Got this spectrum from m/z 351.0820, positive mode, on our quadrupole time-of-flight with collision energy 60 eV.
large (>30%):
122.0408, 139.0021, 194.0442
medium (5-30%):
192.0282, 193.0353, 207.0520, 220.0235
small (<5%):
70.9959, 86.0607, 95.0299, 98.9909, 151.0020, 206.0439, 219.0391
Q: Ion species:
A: [M+H]+
Q: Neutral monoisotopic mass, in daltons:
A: 350.0737
Q: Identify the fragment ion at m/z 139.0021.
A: C6H3O4+
Q: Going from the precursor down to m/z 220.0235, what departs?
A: C5H9NO3
Q: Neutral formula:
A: C16H15FN2O4S
Q: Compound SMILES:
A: Cc1nc(-c2ccc(F)cc2)sc1C(=O)N1CCOC(C(=O)O)C1
